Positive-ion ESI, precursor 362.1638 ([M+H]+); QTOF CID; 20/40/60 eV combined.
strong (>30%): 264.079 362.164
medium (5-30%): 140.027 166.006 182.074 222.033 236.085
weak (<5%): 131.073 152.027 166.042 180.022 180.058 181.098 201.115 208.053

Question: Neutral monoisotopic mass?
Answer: 361.1557
Question: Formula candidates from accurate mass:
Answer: C19H24ClN3O2 (+2.3 ppm), C17H29ClNO3P (-2.3 ppm), C20H19N5O2 (+7.3 ppm); 67 CHNOPSFCl formulas within 10 ppm
Question: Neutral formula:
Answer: C19H24ClN3O2
Question: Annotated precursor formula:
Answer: C19H25ClN3O2+
Question: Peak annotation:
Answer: 236.085 C13H15ClNO+; 182.074 C10H13ClN+; 181.098 C9H13N2O2+; 180.022 C9H7ClNO+; 166.006 C8H5ClNO+; 152.027 C8H7ClN+; 140.027 C7H7ClN+
Question: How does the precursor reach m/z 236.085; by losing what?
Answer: C6H10N2O
Question: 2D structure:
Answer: Clc1cccc2c1CCCCN2C(=O)CCc1nc(C(C)(C)C)no1
